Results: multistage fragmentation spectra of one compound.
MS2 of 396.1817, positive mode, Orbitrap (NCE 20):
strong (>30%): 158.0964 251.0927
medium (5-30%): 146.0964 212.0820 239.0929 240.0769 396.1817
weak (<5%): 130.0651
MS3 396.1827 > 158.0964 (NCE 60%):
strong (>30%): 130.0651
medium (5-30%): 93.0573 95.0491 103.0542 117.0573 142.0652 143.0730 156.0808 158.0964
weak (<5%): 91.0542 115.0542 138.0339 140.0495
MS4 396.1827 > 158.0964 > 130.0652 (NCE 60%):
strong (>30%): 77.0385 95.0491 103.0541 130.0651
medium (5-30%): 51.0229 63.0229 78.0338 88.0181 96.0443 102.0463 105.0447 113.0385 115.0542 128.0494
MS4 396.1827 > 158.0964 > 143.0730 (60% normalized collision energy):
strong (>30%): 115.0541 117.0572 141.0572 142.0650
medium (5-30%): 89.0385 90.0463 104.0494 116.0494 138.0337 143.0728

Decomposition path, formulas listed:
C24H22N5O+ -(C13H10N4O)-> C11H12N+ -(C2H4)-> C9H8N+
C24H22N5O+ -(C13H10N4O)-> C11H12N+ -(CH3)-> C10H9N+
Ionized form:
[M+H]+
Which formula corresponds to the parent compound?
C24H21N5O
Molecular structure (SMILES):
O=C(c1cc(-c2cnc3[nH]ccc3c2)ccn1)N1CC2(CCC2)C1c1cccnc1
